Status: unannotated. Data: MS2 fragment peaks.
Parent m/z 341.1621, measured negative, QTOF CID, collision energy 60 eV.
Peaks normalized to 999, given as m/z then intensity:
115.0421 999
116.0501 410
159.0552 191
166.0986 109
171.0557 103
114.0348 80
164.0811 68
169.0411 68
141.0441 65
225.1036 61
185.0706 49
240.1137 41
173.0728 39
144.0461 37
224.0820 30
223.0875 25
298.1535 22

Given [M-H]-, one obtains M = 341.1621 + 1.0073 = 342.1694 Da.
Mass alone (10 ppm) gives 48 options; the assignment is C18H22N4O3, error +0.5 ppm, RDBE 10.
Which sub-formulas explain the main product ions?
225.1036 C14H13N2O-, loss of C4H8N2O2
185.0706 C11H9N2O-, loss of C7H12N2O2
171.0557 C10H7N2O-, loss of C8H14N2O2
169.0411 C10H5N2O-, loss of C8H16N2O2
166.0986 C8H12N3O-, loss of C10H9NO2
159.0552 C9H7N2O-, loss of C9H14N2O2
141.0441 C9H5N2-, loss of C9H16N2O3
116.0501 C8H6N-, loss of C10H15N3O3
114.0348 C8H4N-, loss of C10H17N3O3
Structure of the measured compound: (3aR,7aS)-5-(1H-indole-4-carbonyl)-1-(2-methoxyethyl)-octahydro-1H-imidazo[4,5-c]pyridin-2-one, C18H22N4O3, C12CN(C(=O)c3cccc4[nH]ccc34)CCC1N(CCOC)C(=O)N2.
